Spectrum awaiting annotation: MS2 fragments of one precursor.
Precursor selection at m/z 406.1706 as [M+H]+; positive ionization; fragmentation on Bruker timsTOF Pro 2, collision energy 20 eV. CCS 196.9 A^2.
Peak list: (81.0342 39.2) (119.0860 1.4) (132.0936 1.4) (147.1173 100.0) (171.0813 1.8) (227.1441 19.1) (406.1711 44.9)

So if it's [M+H]+, the molecule itself is 406.1706 - 1.0073 = 405.1633 Da.
Formula: C22H23N5OS, +2.4 ppm, RDBE 14 (one of 121 candidates at 10 ppm).
Sub-formulas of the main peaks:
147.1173 C11H15+, loss of C11H9N5OS
81.0342 C5H5O+, loss of C17H19N5S
Cleaved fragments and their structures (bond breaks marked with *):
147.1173 *Cc1ccc(C(C)(C)C)cc1
81.0342 *Cc1ccco1
We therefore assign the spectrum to CC(C)(C)c1ccc(CSc2nnc(-c3cnccn3)n2Cc2ccco2)cc1, a compound of formula C22H23N5OS.
